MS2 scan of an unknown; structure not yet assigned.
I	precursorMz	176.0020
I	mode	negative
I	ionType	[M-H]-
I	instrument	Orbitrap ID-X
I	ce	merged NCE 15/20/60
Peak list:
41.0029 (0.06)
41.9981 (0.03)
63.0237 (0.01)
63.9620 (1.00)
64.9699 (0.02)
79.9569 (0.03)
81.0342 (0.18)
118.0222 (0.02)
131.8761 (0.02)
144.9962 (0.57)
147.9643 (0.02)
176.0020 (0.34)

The [M-H]- assignment implies a neutral mass of 176.0020 + 1.0073 = 177.0093 Da.
Got 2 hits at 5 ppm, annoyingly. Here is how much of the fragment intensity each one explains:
C8H4ClN3 -0.6 ppm, 1%
C5H7NO4S -1.7 ppm, 97%
The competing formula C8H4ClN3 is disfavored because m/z 63.9620, explained by C5H7NO4S as O2S-, is not a subformula ion of it.
Since C5H7NO4S explains more fragment intensity than any rival, it was chosen (-1.7 ppm, RDBE 3).
Candidate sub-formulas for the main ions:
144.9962 C5H5O3S-, loss of HNO
81.0342 C5H5O-, loss of HNO3S
63.9620 O2S-, loss of C5H6NO2
Candidate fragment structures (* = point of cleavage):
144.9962 *S(=O)(=O)c1ccc(C)o1
81.0342 *c1ccc(C)o1
The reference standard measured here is Cimlanod, C5H7NO4S, Cc1ccc(S(=O)(=O)NO)o1.
